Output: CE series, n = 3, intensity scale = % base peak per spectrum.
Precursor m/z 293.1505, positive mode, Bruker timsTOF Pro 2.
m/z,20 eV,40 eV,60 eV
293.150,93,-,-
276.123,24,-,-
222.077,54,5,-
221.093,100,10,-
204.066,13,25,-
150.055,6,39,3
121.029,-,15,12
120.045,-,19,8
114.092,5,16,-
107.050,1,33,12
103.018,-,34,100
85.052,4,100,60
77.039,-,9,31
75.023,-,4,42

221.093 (C11H13N2O3+) is most intense at low collision energy but is overtaken by 103.018 (C7H3O+) at high collision energy.
Determine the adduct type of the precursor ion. [M+H]+. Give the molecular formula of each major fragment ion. 276.123 C15H18NO4+; 222.077 C11H12NO4+; 221.093 C11H13N2O3+; 204.066 C11H10NO3+; 150.055 C8H8NO2+; 121.029 C7H5O2+; 120.045 C7H6NO+; 114.092 C6H12NO+. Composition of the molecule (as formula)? C15H20N2O4. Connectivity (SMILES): CC1CCOCCN1C(=O)COc1ccc(C(N)=O)cc1.
